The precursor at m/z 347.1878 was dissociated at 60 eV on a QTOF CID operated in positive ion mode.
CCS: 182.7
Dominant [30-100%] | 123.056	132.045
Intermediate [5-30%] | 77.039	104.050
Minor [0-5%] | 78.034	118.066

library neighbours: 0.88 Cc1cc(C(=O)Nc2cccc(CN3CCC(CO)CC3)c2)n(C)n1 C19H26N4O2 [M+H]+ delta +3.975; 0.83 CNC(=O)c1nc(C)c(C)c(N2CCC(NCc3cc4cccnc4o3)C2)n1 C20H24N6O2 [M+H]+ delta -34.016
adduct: [M+H]+
neutral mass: 346.1794
formula: C21H22N4O
precursor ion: C21H23N4O+
smiles: Cc1cc(C(=O)Nc2ccccc2CN2CCc3ccccc32)n(C)n1
